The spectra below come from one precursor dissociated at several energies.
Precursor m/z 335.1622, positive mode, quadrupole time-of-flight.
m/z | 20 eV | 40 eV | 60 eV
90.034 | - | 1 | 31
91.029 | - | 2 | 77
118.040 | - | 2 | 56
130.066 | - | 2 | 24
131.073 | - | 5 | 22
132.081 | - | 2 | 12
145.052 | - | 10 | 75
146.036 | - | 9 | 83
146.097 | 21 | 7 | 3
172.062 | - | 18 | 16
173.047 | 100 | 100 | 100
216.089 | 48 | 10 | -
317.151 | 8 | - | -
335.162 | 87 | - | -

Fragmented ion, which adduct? [M+H]+. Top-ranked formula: C18H18N6O. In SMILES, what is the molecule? CN1CCN(C(=O)c2cccnc2-n2cncn2)Cc2ccccc21. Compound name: 1-methyl-4-[2-(1H-1,2,4-triazol-1-yl)pyridine-3-carbonyl]-2,3,4,5-tetrahydro-1H-1,4-benzodiazepine.
